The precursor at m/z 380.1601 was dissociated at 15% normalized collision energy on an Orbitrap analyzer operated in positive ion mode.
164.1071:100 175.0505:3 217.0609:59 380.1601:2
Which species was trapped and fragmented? [M+H]+
Deduce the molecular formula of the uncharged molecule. C21H21N3O4
Q: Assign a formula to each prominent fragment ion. 217.0609 C11H9N2O3+; 164.1071 C10H14NO+
Loss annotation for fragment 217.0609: C10H13NO
Substructures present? amide; methoxy; benzene ring; pyrimidine
Candidate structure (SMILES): COc1cccc(C2(NC(=O)CCn3c(=O)[nH]c(=O)c4ccccc43)CC2)c1
